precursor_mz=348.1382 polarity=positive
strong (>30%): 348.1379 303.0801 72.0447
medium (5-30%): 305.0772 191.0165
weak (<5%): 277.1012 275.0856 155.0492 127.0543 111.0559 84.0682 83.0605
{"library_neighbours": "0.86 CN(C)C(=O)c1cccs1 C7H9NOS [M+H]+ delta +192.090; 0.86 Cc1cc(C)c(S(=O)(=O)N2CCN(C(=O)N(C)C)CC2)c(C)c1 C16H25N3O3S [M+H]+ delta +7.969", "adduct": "[M+H]+", "formula": "C17H21N3O3S", "neutral_losses": "C2H7N (dimethylamine or ethylamine) to 303.0801", "smiles": "CN(C)C(=O)N1CCN(S(=O)(=O)c2ccc3ccccc3c2)CC1", "instrument": "Bruker timsTOF Pro 2", "collision_energy": "20 eV", "ccs": "178.7"}
